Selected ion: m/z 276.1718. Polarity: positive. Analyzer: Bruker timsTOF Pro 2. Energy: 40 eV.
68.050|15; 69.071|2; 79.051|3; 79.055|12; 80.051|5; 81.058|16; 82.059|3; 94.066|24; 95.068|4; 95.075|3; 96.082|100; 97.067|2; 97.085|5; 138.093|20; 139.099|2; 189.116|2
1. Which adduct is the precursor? [M+H]+
2. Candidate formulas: C13H26NO3P (-1.8 ppm), C15H21N3O2 (+4.2 ppm), C10H21F4N3O (+8.9 ppm), C10H19F2N7 (-9.0 ppm), C12H22F5N (-9.9 ppm); 11 CHNOPSFCl formulas within 10 ppm
3. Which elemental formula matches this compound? C15H21N3O2
4. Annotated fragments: 138.093 C8H12NO+, 96.082 C6H10N+, 94.066 C6H8N+, 81.058 C5H7N+, 80.051 C5H6N+
5. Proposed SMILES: CC(C)c1cc(=O)n(Cc2ncc(C(C)(C)C)o2)cn1
6. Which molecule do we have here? 3-[(5-tert-butyl-1,3-oxazol-2-yl)methyl]-6-(propan-2-yl)-3,4-dihydropyrimidin-4-one
